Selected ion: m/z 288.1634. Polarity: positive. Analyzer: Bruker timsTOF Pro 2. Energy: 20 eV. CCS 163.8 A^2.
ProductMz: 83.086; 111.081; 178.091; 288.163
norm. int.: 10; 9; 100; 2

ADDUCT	[M+H]+
CANDIDATE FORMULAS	C14H23ClFN3 (-1.1 ppm), C12H19F2N5O (+1.2 ppm), C14H25NO3S (+2.1 ppm), C10H24F2N3O2P (-4.5 ppm), C11H23F2NO5 (+5.9 ppm); 11 CHNOPSFCl formulas within 10 ppm
FORMULA	C14H25NO3S
FRAGMENTS	178.091 C7H16NO2S+, 111.081 C7H11O+, 83.086 C6H11+
NAME	2-cyclopentyl-N-cyclopropyl-N-(1-methanesulfonylpropan-2-yl)acetamide
SMILES	CC(CS(C)(=O)=O)N(C(=O)CC1CCCC1)C1CC1
